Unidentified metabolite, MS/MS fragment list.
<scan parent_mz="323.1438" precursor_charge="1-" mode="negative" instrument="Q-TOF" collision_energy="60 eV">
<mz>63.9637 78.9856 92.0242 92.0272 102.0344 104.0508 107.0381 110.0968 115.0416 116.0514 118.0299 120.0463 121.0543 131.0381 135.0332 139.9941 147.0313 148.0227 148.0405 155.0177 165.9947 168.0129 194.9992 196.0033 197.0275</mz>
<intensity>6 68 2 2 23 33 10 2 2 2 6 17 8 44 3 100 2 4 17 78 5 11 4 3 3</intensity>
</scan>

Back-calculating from [M-H]-, 323.1438 + 1.0073 yields a neutral mass of 324.1511 Da.
Candidates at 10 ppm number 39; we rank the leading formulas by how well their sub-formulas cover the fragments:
C16H24N2O3S +1.0 ppm, 98%
C10H25N6O2PS +4.1 ppm, 86%
C9H21FN8O2S +5.7 ppm, 86%
C13H25FN2O4S -2.6 ppm, 65%
Record: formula C16H24N2O3S; mass accuracy +1.0 ppm; RDBE 6; chosen by fragment support.
Can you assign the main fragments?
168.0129 C7H6NO2S-, loss of C9H17NO
155.0177 C7H7O2S-, loss of C9H16N2O
139.9941 C6H4O2S-, loss of C10H19N2O
131.0381 C8H5NO-, loss of C8H18NO2S
121.0543 C7H7NO-, loss of C9H16NO2S
107.0381 C6H5NO-, loss of C10H18NO2S
104.0508 C7H6N-, loss of C9H17NO3S
102.0344 C7H4N-, loss of C9H19NO3S
78.9856 CH3O2S-, loss of C15H20N2O
Structural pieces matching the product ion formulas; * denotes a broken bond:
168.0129 *Nc1ccc(S(C)(=O)=O)cc1
155.0177 *c1ccc(S(C)(=O)=O)cc1
139.9941 *c1ccc(S(*)(=O)=O)cc1
131.0381 *C(=O)CNc1ccc(*)cc1
We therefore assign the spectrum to CC1CCCN(C(=O)CNc2ccc(S(C)(=O)=O)cc2)CC1, a compound of formula C16H24N2O3S.
The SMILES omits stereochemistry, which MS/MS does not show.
